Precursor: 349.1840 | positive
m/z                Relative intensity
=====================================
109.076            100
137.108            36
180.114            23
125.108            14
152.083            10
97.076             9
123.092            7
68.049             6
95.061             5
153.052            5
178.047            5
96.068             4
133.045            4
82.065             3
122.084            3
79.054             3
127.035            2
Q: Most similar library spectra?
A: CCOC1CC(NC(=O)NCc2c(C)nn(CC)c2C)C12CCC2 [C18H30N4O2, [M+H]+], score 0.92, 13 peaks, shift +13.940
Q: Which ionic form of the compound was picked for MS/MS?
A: [M+H]+
Q: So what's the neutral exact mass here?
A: 348.1762
Q: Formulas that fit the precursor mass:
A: C18H22F2N4O (+1.6 ppm), C20H28O3S (+2.3 ppm), C17H27ClF2N2O (-3.7 ppm), C14H29N4O2PS (+5.3 ppm), C13H25FN6O2S (+6.8 ppm); 45 CHNOPSFCl formulas within 10 ppm
Q: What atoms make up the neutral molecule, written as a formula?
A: C18H22F2N4O
Q: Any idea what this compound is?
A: N-[(1-ethyl-3,5-dimethyl-1H-pyrazol-4-yl)methyl]-5,7-difluoro-1,2,3,4-tetrahydroisoquinoline-2-carboxamide
Q: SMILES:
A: CCn1nc(C)c(CNC(=O)N2CCc3c(F)cc(F)cc3C2)c1C
Q: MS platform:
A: Bruker timsTOF Pro 2
Q: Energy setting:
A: 60 eV
Q: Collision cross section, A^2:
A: 183.2
